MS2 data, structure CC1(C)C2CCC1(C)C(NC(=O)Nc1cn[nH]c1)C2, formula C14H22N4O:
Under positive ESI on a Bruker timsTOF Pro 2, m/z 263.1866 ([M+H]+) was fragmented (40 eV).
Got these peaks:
above 30% of base peak | 81.071 [C6H9+] 95.086 [C7H11+] 110.035 [C4H4N3O+]
5-30% | 79.055 [C6H7+] 84.056 [C3H6N3+] 127.062 [C4H7N4O+] 137.133 [C10H17+]
below 5% | 263.188 [C14H23N4O+]
CCS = 165.9
